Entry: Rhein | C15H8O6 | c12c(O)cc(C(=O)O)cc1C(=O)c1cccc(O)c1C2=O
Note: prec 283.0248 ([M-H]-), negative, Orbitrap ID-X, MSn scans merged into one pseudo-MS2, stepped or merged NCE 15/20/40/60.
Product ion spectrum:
283.0238|20 [C15H7O6-]
243.0290|4
239.0342|100 [C14H7O4-]
211.0395|32 [C13H7O3-]
210.0317|2 [C13H6O3-]
183.0447|51 [C12H7O2-]
182.0369|4 [C12H6O2-]
167.0500|5 [C12H7O-]
139.0551|3
91.0188|2 [C6H3O-]
